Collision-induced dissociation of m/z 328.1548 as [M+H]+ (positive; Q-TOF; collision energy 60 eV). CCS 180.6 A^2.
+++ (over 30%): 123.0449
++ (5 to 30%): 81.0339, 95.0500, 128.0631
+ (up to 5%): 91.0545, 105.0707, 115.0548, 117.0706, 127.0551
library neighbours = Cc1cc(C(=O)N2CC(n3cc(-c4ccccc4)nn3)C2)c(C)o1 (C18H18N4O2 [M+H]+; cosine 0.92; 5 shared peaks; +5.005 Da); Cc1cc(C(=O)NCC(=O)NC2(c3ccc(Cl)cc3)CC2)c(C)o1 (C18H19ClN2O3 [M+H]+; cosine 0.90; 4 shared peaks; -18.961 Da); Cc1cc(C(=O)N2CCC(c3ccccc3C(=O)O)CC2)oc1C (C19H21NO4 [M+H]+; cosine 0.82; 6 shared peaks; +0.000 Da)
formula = C19H21NO4
fragments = 128.0631 C10H8+, 123.0449 C7H7O2+, 95.0500 C6H7O+, 81.0339 C5H5O+
groups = carboxylic acid; amide; benzene ring; piperidine; furan
smiles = Cc1cc(C(=O)N2CCC(C(=O)O)(c3ccccc3)CC2)c(C)o1
